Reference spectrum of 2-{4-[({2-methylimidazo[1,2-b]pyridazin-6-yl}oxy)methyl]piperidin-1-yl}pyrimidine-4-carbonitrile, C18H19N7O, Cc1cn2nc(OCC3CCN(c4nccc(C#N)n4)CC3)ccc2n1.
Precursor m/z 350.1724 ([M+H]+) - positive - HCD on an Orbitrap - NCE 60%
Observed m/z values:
**dominant [30-100%]** 133.051 [C6H5N4+] 150.066 [C7H8N3O+] 201.113 [C11H13N4+]
**intermediate [5-30%]** 69.070 [C5H9+] 147.066 [C7H7N4+] 159.066 [C8H7N4+] 173.082 [C9H9N4+]
**minor [0-5%]** 81.070 [C6H9+]
